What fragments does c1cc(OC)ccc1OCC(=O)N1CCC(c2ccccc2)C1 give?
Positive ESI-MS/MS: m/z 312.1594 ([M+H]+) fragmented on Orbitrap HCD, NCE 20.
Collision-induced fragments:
strong (over 30%): 148.1120 [C10H14N+] 312.1594 [C19H22NO3+]
medium (5 to 30%): 137.0597 [C8H9O2+] 189.1147 [C12H15NO+]
weak (up to 5%): 85.0521 [C4H7NO+] 130.0777 [C10H10+] 131.0855 [C10H11+] 160.1120 [C11H14N+] 165.0547 [C9H9O3+]
